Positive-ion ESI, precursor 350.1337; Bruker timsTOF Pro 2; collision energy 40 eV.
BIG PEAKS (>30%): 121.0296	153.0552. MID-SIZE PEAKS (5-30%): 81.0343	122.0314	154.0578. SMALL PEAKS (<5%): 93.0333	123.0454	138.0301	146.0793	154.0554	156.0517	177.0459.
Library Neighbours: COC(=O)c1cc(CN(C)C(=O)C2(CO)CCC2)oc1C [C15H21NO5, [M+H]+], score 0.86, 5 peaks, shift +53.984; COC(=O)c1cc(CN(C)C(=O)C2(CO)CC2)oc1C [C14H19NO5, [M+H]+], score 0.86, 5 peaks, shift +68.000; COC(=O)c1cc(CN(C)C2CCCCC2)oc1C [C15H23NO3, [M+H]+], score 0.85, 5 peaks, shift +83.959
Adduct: [M+H]+
Formula: C16H19N3O6
Fragments: 153.0552 C8H9O3+, 121.0296 C7H5O2+, 81.0343 C5H5O+
Rdbe: 9
Smiles: COC(=O)c1cc(CNC(=O)CNC(=O)NCc2ccco2)oc1C
Name: methyl 5-{[2-({[(furan-2-yl)methyl]carbamoyl}amino)acetamido]methyl}-2-methylfuran-3-carboxylate
